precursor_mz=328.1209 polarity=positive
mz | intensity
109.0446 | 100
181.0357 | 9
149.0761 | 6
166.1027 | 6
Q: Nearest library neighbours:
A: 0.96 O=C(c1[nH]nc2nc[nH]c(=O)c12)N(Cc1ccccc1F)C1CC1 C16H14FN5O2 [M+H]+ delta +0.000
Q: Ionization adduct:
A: [M+H]+
Q: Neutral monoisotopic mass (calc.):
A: 327.1132
Q: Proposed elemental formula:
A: C16H14FN5O2
Q: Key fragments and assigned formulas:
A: 166.1027 C10H13FN+, 149.0761 C10H10F+, 109.0446 C7H6F+
Q: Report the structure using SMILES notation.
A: O=C(c1[nH]nc2c(=O)[nH]cnc12)N(Cc1ccccc1F)C1CC1
Q: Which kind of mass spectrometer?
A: Orbitrap ID-X
Q: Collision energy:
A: 30% (normalized)
